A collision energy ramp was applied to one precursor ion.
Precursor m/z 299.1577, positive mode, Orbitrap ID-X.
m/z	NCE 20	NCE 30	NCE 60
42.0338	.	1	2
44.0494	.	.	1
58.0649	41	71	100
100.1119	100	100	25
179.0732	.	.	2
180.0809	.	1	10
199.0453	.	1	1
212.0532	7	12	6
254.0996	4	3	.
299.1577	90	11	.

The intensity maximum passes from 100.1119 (C6H14N+) at low energy to 58.0649 (C3H8N+) at high energy.
- Precursor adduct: [M+H]+
- What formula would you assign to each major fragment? 212.0532 C13H10NS+; 180.0809 C13H10N+; 100.1119 C6H14N+; 58.0649 C3H8N+
- What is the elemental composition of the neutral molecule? C18H22N2S
- Which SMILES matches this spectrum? CC(CN(C)C)CN1c2ccccc2Sc2ccccc21
- Identify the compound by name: trimeprazine
